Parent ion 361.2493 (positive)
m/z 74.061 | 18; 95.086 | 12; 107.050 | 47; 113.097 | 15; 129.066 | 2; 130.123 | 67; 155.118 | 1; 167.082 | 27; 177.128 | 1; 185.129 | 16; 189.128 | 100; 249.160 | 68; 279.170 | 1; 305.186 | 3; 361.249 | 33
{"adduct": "[M+H]+", "neutral_mass": "360.2413", "formula": "C21H32N2O3", "fragments": "249.160 C14H21N2O2+; 189.128 C13H17O+; 167.082 C8H11N2O2+; 130.123 C7H16NO+; 107.050 C7H7O+", "smiles": "CC1(C)CC(NC(=O)NCc2ccc(OC3CCCCC3)cc2)CCO1", "instrument": "Bruker timsTOF Pro 2", "collision_energy": "20 eV", "ccs": "196.2"}
